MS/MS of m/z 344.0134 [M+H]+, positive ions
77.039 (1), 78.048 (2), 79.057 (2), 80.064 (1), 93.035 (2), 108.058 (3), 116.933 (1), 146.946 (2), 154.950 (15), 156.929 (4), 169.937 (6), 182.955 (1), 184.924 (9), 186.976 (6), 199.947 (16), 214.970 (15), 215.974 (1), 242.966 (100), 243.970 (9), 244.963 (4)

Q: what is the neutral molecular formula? C13H14BrNO5. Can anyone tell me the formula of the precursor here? C13H15BrNO5+. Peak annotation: 242.966 C9H8BrO3+; 214.970 C8H8BrO2+; 199.947 C7H5BrO2+; 186.976 C7H8BrO+; 169.937 C6H3BrO+; 154.950 C6H4Br+. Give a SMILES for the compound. COc1cc(C(=O)NC2(C(=O)O)CC2)cc(OC)c1Br. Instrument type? Bruker timsTOF Pro 2. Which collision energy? 20/40/60 eV combined. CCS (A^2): 171.1.
